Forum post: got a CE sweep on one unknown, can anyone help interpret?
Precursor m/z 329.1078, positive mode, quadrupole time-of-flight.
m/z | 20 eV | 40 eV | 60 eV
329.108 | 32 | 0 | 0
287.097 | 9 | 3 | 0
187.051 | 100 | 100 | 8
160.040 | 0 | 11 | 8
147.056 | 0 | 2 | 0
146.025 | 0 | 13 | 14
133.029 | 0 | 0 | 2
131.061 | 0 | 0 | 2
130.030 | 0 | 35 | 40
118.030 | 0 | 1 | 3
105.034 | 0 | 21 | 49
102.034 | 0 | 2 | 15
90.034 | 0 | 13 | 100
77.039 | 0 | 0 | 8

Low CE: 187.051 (C10H7N2O2+) most intense. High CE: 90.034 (C6H4N+) most intense.
Adduct	[M+H]+
Fragments	187.051 C10H7N2O2+; 130.030 C8H4NO+; 105.034 C7H5O+; 102.034 C7H4N+; 90.034 C6H4N+
Formula	C16H16N4O2S
Smiles	CCCc1cnc(NC(=O)c2ccccc2-c2nnc(C)o2)s1
